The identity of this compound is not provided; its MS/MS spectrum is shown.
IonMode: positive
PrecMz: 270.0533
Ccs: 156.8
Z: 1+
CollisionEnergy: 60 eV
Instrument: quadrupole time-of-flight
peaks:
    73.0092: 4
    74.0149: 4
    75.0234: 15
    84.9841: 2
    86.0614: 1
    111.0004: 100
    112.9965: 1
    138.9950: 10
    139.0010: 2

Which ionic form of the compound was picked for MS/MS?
[M+H]+
So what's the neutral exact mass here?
269.0455
Assign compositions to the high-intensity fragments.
138.9950 C7H4ClO+; 111.0004 C6H4Cl+; 75.0234 C6H3+
Which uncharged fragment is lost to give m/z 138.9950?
C5H9NO3
What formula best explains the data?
C12H12ClNO4
What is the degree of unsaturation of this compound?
7
SMILES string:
O=C(O)C1COCCN1C(=O)c1cccc(Cl)c1
